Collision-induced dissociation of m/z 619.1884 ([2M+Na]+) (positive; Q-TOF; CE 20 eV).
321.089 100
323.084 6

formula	C13H18N2O4S
precursor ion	C26H36N4NaO8S2+
